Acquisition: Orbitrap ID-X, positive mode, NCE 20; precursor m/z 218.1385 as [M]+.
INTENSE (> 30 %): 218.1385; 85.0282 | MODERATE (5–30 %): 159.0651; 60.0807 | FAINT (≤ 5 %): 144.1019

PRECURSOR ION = C10H20NO4+
FRAGMENTS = 159.0651 C7H11O4+, 144.1019 C7H14NO2+, 85.0282 C4H5O2+, 60.0807 C3H10N+
NEUTRAL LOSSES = C3H9N (trimethylamine) to 159.0651
DIAGNOSTIC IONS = 85.0282 = acylcarnitine marker; 60.0807 = protonated trimethylamine
FORMULA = C10H20NO4+
CLASS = Fatty Acyls / Fatty acid esters
NP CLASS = Fatty acids > Fatty esters > Fatty acyl carnitines
GROUPS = carboxylic acid; ester; quaternary ammonium
SMILES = CCC(=O)OC(CC(=O)O)C[N+](C)(C)C
NAME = Propionyl-L-Carnitine
REPORTED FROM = Homo sapiens
